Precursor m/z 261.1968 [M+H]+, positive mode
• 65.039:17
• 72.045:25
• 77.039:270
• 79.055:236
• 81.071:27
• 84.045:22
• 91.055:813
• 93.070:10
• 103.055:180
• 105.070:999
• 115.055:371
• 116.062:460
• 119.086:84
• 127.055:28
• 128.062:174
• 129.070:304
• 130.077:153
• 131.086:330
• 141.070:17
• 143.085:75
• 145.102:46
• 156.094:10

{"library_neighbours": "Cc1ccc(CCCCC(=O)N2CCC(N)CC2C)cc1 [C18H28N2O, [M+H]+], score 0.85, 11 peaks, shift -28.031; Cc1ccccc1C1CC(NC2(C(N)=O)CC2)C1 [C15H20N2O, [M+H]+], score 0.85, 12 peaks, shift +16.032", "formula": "C16H24N2O", "fragments": "116.062 C9H8+, 105.070 C8H9+, 91.055 C7H7+", "diagnostic_ions": "91.055 = benzyl/tropylium; 77.039 = phenyl", "smiles": "NCCC(=O)N1CCC(c2ccc(C)cc2)C1CC", "instrument": "Bruker timsTOF Pro 2", "collision_energy": "60 eV", "ccs": "167.8"}
